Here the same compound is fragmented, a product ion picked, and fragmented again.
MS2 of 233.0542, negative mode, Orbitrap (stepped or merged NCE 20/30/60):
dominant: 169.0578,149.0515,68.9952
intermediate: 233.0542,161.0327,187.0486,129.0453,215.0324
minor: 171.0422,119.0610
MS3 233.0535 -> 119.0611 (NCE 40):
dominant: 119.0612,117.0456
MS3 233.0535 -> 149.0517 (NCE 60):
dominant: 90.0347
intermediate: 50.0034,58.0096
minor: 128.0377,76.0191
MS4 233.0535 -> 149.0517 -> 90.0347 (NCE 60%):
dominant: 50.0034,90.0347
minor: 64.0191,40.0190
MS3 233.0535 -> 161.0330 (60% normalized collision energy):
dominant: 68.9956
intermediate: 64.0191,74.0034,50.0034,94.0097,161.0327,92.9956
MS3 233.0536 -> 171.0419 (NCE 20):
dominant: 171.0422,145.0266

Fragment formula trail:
C9H8F3N2O2- -(C2HF3O2)-> C7H7N2-
C9H8F3N2O2- -(CH2F2O2)-> C8H6FN2- -(C2H2FN)-> C6H4N-
C9H8F3N2O2- -(C3H4O2)-> C6H4F3N2-
What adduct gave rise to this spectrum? [M-H]-
Neutral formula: C9H9F3N2O2
Deduced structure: C1CCc2c1c(C(F)(F)F)nn2CC(=O)O
